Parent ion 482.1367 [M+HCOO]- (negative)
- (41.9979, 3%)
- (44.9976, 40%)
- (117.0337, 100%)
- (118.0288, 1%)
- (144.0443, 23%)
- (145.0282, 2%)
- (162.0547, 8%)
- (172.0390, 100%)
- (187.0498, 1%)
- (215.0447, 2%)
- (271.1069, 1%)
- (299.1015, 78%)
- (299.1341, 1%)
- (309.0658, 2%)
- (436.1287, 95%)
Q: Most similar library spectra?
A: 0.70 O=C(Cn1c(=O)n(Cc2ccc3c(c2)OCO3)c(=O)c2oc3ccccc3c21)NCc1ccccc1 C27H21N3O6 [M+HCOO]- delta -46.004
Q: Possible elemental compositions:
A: C23H20FN3O5 (-0.5 ppm), C17H29FN3O3PS2 (+3.0 ppm), C19H29Cl2NO6 (+3.0 ppm), C18H30Cl2N3O3P (-3.9 ppm); 107 CHNOPSFCl formulas within 5 ppm
Q: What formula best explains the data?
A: C23H20FN3O5
Q: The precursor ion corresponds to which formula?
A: C24H21FN3O7-
Q: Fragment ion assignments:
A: 41.9979 CNO-
Q: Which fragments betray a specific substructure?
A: 41.9979 = cyanate
Q: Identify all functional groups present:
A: amide; benzene ring; furan; pyrimidine; aryl fluoride
Q: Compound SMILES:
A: O=C(Cn1c(=O)n(-c2ccc(F)cc2)c(=O)c2oc3ccccc3c21)NCC1CCCO1
Q: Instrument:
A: Orbitrap ID-X
Q: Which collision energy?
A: stepped or merged NCE 15/20/60
